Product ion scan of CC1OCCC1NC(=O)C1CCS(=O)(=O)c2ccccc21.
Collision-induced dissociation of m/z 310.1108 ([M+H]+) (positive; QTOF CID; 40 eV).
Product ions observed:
-----
84.0813(8)
85.0655(6)
91.0547(16)
102.0920(7)
115.0550(17)
116.0627(99)
117.0706(67)
134.0194(14)
135.0270(75)
151.0222(49)
163.0223(21)
181.0325(100)
-----
